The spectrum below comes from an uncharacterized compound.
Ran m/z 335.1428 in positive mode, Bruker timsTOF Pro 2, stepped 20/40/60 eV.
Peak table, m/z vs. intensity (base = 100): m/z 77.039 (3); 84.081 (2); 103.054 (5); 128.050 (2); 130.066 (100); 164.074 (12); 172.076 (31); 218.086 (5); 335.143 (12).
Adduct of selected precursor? [M+H]+. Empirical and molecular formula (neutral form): C17H22N2O3S. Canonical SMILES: CCN(C(=O)CCn1ccc2ccccc21)C1CCS(=O)(=O)C1.
